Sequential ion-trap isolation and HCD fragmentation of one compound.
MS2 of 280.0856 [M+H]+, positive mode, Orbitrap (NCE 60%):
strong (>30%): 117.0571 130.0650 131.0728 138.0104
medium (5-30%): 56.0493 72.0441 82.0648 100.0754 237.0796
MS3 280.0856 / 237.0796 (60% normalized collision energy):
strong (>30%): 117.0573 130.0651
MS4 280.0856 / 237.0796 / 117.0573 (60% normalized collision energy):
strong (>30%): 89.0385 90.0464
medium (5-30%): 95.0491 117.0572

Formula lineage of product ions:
C13H15ClN3O2+, minus CHNO gives C12H14ClN2O+, minus C4H7ClNO gives C8H7N+
Q: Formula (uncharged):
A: C13H14ClN3O2
Q: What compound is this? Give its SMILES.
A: O=C1N=C(N2CCOCC2)CN1c1ccc(Cl)cc1
Q: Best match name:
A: Imepitoin
